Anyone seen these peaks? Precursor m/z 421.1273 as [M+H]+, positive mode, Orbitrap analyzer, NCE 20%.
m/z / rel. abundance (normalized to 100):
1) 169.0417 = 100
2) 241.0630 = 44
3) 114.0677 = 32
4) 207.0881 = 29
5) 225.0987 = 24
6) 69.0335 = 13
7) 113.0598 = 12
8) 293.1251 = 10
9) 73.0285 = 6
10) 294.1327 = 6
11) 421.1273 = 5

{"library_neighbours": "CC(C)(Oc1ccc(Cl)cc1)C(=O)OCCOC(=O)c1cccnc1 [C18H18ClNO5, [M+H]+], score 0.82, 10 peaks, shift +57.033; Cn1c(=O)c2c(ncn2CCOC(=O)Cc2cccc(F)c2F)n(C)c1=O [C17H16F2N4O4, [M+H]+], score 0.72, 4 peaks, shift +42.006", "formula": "C19H21ClN4O5", "smiles": "c12ncn(CCOC(=O)C(C)(C)Oc3ccc(Cl)cc3)c1c(=O)n(C)c(=O)n2C", "name": "Etofylline clofibrate"}
